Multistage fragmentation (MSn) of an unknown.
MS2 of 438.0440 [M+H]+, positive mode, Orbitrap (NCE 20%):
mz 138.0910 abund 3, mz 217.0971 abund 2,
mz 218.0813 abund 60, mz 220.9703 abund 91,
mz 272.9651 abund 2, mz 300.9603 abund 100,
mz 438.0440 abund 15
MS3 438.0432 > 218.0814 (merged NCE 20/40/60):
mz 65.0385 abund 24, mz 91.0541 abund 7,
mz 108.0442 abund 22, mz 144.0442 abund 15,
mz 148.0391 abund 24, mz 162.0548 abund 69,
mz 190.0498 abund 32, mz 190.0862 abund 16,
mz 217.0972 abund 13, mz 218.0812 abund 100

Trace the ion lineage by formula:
C19H18Cl2N3O3S+ -(C7H6Cl2N2S)-> C12H12NO3+
Question: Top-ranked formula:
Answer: C19H17Cl2N3O3S
Question: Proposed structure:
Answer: CCOc1ccc(NC(=O)C2CC(=O)N=C(Nc3ccc(Cl)c(Cl)c3)S2)cc1
